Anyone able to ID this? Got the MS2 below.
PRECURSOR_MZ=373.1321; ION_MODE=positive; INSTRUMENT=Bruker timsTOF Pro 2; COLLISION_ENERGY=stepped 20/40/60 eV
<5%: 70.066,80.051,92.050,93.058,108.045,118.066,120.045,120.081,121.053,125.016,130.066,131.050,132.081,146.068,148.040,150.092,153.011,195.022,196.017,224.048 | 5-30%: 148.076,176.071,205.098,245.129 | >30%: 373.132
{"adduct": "[M+H]+", "diagnostic_ions": "125.016 = chlorobenzyl", "formula": "C20H21ClN2O3", "rdbe": "11", "groups": "amide, benzene ring, pyridine, pyrrolidine, aryl chloride", "name": "3-[(2S,3S)-3-[3-(2-chlorophenoxy)pyrrolidine-1-carbonyl]oxolan-2-yl]pyridine", "smiles": "O=C(C1CCOC1c1cccnc1)N1CCC(Oc2ccccc2Cl)C1"}
